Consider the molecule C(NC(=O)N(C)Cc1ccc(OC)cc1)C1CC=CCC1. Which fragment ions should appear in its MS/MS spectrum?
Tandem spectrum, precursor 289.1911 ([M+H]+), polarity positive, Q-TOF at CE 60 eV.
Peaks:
strong (>30%): 121.065 [C8H9O+]
medium (5-30%): 77.040 [C6H5+] 78.047 [C6H6+] 91.055 [C7H7+] 106.042 [C7H6O+]
